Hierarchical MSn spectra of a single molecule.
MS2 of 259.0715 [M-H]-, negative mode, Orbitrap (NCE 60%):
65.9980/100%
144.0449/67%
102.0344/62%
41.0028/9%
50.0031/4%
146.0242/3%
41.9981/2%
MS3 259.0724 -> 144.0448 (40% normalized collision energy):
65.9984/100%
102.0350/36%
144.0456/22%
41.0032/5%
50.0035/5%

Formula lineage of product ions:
C13H11N2O4- -(C4H5NO3)-> C9H6NO-
{"formula": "C13H12N2O4", "smiles": "CC(NC(=O)c1cc(-c2ccccc2)on1)C(=O)O", "name": "(5-Phenylisoxazole-3-carbonyl)-L-alanine"}
